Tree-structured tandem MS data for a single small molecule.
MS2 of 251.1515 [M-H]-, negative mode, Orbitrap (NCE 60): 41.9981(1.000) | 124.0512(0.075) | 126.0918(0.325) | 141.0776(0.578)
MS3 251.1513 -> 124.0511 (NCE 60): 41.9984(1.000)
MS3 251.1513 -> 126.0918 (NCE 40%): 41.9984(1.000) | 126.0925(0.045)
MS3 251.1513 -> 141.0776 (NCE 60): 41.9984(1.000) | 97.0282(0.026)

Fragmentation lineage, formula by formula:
C12H19N4O2- -(C7H13NO)-> C5H6N3O-
C12H19N4O2- -(C5H7N3O)-> C7H12NO-
C12H19N4O2- -(C7H10O)-> C5H9N4O-
formula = C12H20N4O2
smiles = O=C(NCCCc1n[nH]c(=O)[nH]1)C1CCCCC1
name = N-[3-(5-oxo-2,5-dihydro-1H-1,2,4-triazol-3-yl)propyl]cyclohexanecarboxamide
